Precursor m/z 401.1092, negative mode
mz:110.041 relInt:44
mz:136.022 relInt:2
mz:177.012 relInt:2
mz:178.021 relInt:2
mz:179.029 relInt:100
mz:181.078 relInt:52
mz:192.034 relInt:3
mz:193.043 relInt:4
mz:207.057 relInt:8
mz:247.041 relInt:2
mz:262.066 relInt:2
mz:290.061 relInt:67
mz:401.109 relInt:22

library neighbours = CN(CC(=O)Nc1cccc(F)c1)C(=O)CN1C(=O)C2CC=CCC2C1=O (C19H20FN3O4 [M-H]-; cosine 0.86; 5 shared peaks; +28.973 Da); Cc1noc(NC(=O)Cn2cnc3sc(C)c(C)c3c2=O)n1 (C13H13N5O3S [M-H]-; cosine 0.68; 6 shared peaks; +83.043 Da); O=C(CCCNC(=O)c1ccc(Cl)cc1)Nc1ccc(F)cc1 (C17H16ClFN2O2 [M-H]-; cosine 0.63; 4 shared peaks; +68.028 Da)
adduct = [M-H]-
candidate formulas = C19H19FN4O3S (+0.7 ppm), C17H24FN2O4PS (-3.4 ppm), C15H18F3N6O2P (-4.0 ppm); 181 CHNOPSFCl formulas within 10 ppm
formula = C19H19FN4O3S
smiles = O=C(Cn1cnc2sc(C)c(C)c2c1=O)N(C)CC(=O)Nc1ccc(F)cc1
instrument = Bruker timsTOF Pro 2
collision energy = stepped 20/40/60 eV
ccs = 200.9
